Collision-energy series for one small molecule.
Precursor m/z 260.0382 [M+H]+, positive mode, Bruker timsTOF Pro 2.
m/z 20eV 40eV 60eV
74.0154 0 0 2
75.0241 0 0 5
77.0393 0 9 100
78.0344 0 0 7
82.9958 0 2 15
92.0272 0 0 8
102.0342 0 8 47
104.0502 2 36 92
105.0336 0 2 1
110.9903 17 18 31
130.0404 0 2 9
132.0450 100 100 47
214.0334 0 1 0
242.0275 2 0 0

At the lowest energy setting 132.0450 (C8H6NO+) is the base peak; at the highest, 77.0393 (C6H5+) is.
fragments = 132.0450 C8H6NO+; 110.9903 C5H3OS+; 104.0502 C7H6N+; 102.0342 C7H4N+; 82.9958 C4H3S+; 77.0393 C6H5+
formula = C13H9NO3S
smiles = O=C(OCc1nc2ccccc2o1)c1ccsc1
